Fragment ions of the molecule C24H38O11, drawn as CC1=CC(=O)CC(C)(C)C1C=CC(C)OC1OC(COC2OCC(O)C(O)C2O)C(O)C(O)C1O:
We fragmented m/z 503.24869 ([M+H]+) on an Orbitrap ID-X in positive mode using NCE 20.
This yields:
#m/z,intensidad,asignación
133.10146,38,C10H13+
137.09647,9,C9H13O+
149.13292,3,C11H17+
191.14360,100,C13H19O+
209.15424,79,C13H21O2+
371.20734,2,C19H31O7+
